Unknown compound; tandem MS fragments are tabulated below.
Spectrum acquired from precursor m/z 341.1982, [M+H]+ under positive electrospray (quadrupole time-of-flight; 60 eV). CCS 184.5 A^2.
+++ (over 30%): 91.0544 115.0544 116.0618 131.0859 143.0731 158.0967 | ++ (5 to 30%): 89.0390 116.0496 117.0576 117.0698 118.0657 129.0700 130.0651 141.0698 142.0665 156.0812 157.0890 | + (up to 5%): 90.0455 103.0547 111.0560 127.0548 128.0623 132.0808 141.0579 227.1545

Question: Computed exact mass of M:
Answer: 340.1899
Question: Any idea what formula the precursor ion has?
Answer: C19H25N4O2+
Question: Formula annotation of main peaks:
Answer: 158.0967 C11H12N+, 143.0731 C10H9N+, 142.0665 C10H8N+, 131.0859 C10H11+, 117.0576 C8H7N+, 116.0618 C9H8+, 115.0544 C9H7+, 91.0544 C7H7+
Question: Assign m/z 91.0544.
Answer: C7H7+
Question: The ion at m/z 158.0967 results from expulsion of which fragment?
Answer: C8H13N3O2
Question: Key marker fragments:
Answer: 91.0544 = benzyl/tropylium
Question: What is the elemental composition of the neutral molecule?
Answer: C19H24N4O2
Question: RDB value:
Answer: 10
Question: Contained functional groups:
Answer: alcohol; tertiary amine; nitrile; benzene ring; pyrrolidine; pyrazole
Question: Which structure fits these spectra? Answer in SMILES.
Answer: Cn1cc(OC2CN(Cc3ccccc3C(C)(C)C#N)CC2O)cn1
